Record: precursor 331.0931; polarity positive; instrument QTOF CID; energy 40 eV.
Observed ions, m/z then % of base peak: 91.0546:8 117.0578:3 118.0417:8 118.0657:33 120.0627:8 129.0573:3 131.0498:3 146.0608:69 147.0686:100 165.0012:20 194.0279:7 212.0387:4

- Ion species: [M+H]+
- Exact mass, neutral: 330.0850
- Determine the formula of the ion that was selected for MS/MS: C14H17F2N2O3S+
- Annotated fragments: 212.0387 C9H10NO3S+; 129.0573 C9H7N+; 120.0627 C5H8F2N+; 118.0417 C8H6O+; 91.0546 C7H7+
- Fragment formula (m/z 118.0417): C8H6O+
- What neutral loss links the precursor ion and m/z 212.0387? C5H7F2N
- Diagnostic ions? 91.0546 = benzyl/tropylium
- State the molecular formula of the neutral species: C14H16F2N2O3S
- Determine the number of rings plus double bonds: 7
- Which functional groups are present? lactam; sulfonamide; benzene ring
- SMILES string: O=C1NCCc2ccc(S(=O)(=O)N(CC(F)F)C3CC3)cc21
